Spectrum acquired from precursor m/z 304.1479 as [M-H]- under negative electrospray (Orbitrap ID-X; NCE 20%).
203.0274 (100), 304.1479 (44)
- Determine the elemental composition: C16H23N3OS
- Hydrogen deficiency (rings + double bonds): 7
- Structure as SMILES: Cc1ccc2nc(SCC(=O)N(C(C)C)C(C)C)[nH]c2c1
